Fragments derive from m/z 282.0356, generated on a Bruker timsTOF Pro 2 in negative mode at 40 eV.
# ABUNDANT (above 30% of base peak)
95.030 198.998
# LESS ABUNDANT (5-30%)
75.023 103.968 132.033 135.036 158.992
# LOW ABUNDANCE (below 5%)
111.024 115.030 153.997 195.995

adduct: [M-H]-
precursor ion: C11H9FN3O3S-
formula: C11H10FN3O3S
rdbe: 8
smiles: O=S(=O)(Nc1nnc(C2CC2)o1)c1ccccc1F
